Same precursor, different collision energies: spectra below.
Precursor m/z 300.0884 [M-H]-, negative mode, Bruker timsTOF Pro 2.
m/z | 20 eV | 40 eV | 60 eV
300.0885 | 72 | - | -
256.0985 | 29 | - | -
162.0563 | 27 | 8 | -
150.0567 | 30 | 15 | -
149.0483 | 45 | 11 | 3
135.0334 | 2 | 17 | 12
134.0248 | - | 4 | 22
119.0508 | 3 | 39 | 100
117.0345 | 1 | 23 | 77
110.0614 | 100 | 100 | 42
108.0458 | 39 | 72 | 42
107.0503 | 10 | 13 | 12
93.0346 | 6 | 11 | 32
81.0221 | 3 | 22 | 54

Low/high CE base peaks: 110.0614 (C6H8NO-) / 119.0508 (C8H7O-).
1. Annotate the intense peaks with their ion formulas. 256.0985 C15H14NO3-, 162.0563 C9H8NO2-, 150.0567 C8H8NO2-, 149.0483 C8H7NO2-, 135.0334 C7H5NO2-, 134.0248 C7H4NO2-, 119.0508 C8H7O-, 117.0345 C8H5O-
2. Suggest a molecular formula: C16H15NO5
3. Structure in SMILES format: Cc1oc(CNC(=O)C2Cc3ccccc3O2)cc1C(=O)O
4. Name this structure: 5-{[(2,3-dihydro-1-benzofuran-2-yl)formamido]methyl}-2-methylfuran-3-carboxylic acid
